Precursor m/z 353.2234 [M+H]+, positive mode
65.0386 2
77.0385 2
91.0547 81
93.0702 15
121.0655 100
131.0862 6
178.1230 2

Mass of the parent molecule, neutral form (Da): 352.2151. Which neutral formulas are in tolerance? C12H29FN8OS (-2.2 ppm), C22H28N2O2 (+3.0 ppm), C14H33ClN6S (-4.2 ppm), C19H32ClF3 (+4.7 ppm); 31 CHNOPSFCl formulas within 10 ppm. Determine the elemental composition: C22H28N2O2. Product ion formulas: 131.0862 C10H11+; 121.0655 C8H9O+; 93.0702 C7H9+; 91.0547 C7H7+. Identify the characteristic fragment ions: 91.0547 = benzyl/tropylium. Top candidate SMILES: C1CCC(NC(=O)C(C)N(C)Cc2ccccc2OC)c2ccccc21. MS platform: Bruker timsTOF Pro 2. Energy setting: 40 eV. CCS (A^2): 190.0.
